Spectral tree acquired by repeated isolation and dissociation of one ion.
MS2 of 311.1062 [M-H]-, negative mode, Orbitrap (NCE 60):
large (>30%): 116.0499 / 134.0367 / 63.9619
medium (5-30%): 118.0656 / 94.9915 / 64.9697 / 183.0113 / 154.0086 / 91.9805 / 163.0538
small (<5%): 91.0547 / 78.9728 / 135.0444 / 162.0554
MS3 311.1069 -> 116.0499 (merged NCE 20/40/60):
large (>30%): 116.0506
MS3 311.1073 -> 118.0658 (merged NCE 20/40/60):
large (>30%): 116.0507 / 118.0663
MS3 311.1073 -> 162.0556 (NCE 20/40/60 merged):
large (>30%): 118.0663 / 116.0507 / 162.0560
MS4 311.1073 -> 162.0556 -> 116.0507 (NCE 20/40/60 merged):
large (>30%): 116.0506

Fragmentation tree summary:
C14H19N2O4S- -(C6H13NO4S)-> C8H6N-
C14H19N2O4S- -(C6H11NO4S)-> C8H8N-
C14H19N2O4S- -(C5H11NO2S)-> C9H8NO2- -(CH2O2)-> C8H6N-
{"formula": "C14H20N2O4S", "smiles": "C1CCCN(S(=O)(=O)NCCc2cccc(C(=O)O)c2)C1"}
